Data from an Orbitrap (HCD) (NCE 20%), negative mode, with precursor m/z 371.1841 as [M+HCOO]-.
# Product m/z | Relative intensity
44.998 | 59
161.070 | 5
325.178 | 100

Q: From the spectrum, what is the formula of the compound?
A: C17H22N6O
Q: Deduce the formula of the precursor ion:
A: C18H23N6O3-
Q: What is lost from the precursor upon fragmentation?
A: CH2O2 (formic acid from the adduct) to 325.178
Q: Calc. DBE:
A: 10
Q: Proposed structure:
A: Cc1nnc2ccc(NCC(c3ccco3)N3CCCCC3)nn12
